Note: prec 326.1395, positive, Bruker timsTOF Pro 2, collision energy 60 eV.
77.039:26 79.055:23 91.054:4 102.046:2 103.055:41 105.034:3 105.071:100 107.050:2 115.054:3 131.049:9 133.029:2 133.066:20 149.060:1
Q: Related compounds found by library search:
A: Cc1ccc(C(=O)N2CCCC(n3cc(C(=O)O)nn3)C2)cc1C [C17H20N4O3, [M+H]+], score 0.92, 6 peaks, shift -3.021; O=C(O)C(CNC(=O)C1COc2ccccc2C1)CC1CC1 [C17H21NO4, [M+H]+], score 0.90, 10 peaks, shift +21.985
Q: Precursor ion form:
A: [M+H]+
Q: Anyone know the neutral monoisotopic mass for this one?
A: 325.1314
Q: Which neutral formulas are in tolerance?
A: C19H19NO4 (+2.5 ppm), C11H24ClN5O2S (-5.2 ppm), C10H18F3N7S (+7.9 ppm); 44 CHNOPSFCl formulas within 10 ppm
Q: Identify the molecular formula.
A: C19H19NO4
Q: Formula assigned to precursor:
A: C19H20NO4+
Q: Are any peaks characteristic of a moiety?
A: 105.034 = benzoyl, 91.054 = benzyl/tropylium, 77.039 = phenyl
Q: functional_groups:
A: carboxylic acid, amide, benzene ring
Q: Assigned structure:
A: c1(C(=O)O)ccc(CCNC(=O)C2CCOc3ccccc32)cc1
